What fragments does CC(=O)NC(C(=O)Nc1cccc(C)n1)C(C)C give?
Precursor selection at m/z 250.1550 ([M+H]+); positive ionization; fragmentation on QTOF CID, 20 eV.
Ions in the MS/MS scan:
strong (>30%): 109.0764 [C6H9N2+] 114.0916 [C6H12NO+] 232.1449 [C13H18N3O+]
medium (5-30%): 72.0811 [C4H10N+] 133.0767 [C8H9N2+] 142.0865 [C7H12NO2+] 250.1552 [C13H20N3O2+]
weak (<5%): 92.0499 [C6H6N+] 204.1503 [C12H18N3+]
